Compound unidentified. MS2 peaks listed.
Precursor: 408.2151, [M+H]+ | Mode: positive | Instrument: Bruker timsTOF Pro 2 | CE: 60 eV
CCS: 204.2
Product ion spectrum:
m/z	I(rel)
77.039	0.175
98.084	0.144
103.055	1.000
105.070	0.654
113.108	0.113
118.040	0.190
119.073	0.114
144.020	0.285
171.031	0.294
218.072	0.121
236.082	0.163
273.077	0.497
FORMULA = C21H25N7O2
RDBE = 13
GROUPS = amide; tertiary amine; benzene ring; piperazine; pyrazole; pyrimidine
SMILES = CN1CCN(CC(NC(=O)c2ccnc3c(C(N)=O)cnn23)c2ccccc2)CC1
